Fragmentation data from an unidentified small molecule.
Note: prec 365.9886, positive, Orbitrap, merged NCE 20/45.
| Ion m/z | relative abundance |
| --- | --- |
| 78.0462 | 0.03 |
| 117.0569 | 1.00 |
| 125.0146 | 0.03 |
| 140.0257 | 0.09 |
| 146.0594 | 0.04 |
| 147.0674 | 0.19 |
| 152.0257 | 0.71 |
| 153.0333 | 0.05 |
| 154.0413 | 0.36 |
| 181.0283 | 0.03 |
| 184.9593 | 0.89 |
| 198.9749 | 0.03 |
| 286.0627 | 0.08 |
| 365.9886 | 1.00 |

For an [M+H]+ ion, the uncharged species has mass 365.9886 - 1.0073 = 364.9813 Da.
Allowing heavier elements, C16H13BrClNO2 fits at -1.4 ppm (RDBE 10).
Annotated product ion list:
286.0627 C16H13ClNO2+, loss of hydrogen bromide (BrH)
184.9593 C7H6BrO+, loss of C9H8ClNO
154.0413 C8H9ClN+, loss of C8H5BrO2
152.0257 C8H7ClN+, loss of C8H7BrO2
147.0674 C9H9NO+, loss of C7H5BrClO
140.0257 C7H7ClN+, loss of C9H7BrO2
117.0569 C8H7N+, loss of C8H7BrClO2
Annotated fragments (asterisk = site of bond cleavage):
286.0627 *c1ccc2c(c1)CN(c1c(C)cccc1Cl)C(=O)CO2
154.0413 *CN(*)c1c(C)cccc1Cl
152.0257 *CN(*)c1c(C)cccc1Cl
140.0257 *N(*)c1c(C)cccc1Cl
Match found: C16H13BrClNO2 / c1ccc(C)c(N2Cc3cc(Br)ccc3OCC2=O)c1Cl
